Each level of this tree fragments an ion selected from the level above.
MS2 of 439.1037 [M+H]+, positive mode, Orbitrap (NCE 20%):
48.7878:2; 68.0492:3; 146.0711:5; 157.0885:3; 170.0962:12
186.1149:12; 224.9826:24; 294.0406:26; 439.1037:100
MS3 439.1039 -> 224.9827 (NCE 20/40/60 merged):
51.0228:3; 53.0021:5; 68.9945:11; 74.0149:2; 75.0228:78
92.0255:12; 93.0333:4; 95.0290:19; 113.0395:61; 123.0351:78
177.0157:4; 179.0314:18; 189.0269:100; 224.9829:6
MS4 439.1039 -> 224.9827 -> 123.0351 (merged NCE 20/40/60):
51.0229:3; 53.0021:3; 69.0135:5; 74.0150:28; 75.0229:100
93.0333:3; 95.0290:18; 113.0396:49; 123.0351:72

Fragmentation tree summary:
C19H18F3N4O3S+ -(C12H14N4)-> C7H4F3O3S+
Top-ranked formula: C19H17F3N4O3S. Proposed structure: O=S(=O)(c1ccc(OC(F)(F)F)cc1)N1CCC(n2cc(-c3ccccc3)nn2)C1.
